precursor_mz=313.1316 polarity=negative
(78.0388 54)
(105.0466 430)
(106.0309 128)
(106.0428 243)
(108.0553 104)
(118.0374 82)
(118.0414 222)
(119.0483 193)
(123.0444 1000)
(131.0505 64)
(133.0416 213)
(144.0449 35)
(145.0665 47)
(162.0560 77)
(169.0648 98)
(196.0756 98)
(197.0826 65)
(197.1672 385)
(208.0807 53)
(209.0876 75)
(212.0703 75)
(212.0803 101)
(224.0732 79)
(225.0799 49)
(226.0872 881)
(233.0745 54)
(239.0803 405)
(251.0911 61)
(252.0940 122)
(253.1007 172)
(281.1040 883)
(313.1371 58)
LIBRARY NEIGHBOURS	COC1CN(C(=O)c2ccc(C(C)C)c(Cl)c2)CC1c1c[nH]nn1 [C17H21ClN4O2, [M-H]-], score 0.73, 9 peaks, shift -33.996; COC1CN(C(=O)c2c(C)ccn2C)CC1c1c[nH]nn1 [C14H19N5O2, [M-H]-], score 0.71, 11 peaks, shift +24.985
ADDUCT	[M-H]-
FORMULA	C16H18N4O3
FRAGMENTS	281.1040 C15H13N4O2-; 226.0872 C14H12NO2-; 118.0414 C6H4N3-; 106.0428 C5H4N3-; 105.0466 C6H5N2-
GROUPS	amide, methoxy, benzene ring, pyrrolidine
SMILES	COC1CN(C(=O)c2ccc3c(c2)COC3)CC1c1c[nH]nn1
NAME	4-[(3S,4S)-1-(1,3-dihydro-2-benzofuran-5-carbonyl)-4-methoxypyrrolidin-3-yl]-1H-1,2,3-triazole
INSTRUMENT	Bruker timsTOF Pro 2
COLLISION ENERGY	40 eV
CCS	180.9
